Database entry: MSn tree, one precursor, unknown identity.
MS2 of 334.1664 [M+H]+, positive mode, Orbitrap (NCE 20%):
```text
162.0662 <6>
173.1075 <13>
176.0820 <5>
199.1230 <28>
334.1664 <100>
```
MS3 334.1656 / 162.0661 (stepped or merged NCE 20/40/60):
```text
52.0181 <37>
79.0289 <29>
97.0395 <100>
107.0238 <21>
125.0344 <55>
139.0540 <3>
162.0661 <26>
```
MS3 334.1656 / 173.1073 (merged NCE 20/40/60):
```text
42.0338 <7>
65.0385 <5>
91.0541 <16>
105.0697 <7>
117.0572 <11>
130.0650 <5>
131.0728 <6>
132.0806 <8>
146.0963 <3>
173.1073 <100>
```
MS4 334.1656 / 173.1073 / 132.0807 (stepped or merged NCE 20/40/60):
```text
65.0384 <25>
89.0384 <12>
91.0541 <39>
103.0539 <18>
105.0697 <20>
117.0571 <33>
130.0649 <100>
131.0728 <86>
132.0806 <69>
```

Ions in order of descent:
C19H20N5O+, minus C11H12N2 gives C8H8N3O+
C19H20N5O+, minus C8H7N3O gives C11H13N2+, minus C2H3N gives C9H10N+
{"formula": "C19H19N5O", "smiles": "Cc1ccc(-c2cc3n(n2)CCCN(C(=O)c2cnccn2)C3)cc1", "name": "2-[2-(4-METHYLPHENYL)-4H,5H,6H,7H,8H-PYRAZOLO[1,5-A][1,4]DIAZEPINE-5-CARBONYL]PYRAZINE"}
